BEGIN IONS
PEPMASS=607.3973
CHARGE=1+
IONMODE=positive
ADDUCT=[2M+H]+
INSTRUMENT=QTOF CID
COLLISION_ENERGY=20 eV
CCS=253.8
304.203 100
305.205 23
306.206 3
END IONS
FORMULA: C17H25N3O2
FRAGMENTS: 304.203 C17H26N3O2+
RDBE: 7
